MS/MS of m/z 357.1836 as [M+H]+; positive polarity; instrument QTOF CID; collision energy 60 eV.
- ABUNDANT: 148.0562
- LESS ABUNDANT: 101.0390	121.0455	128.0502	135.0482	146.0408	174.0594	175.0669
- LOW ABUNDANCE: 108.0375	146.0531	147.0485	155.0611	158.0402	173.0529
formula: C18H21FN6O
smiles: n1(-c2ccc(F)cc2)nccc1CN1CC(OC)C(c2cn(C)nn2)C1
name: 4-[(3S,4S)-1-{[1-(4-fluorophenyl)-1H-pyrazol-5-yl]methyl}-4-methoxypyrrolidin-3-yl]-1-methyl-1H-1,2,3-triazole
